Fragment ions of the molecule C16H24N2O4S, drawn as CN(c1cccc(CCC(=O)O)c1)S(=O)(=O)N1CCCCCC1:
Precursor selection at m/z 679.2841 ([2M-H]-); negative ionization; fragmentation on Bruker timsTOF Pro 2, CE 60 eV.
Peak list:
133.0894,0.02 [C9H11N-]
134.0973,0.17 [C9H12N-]
162.0594,0.16 [C6H12NO2S-]
178.0871,0.03 [C10H12NO2-]
339.1383,1.00 [C16H23N2O4S-]
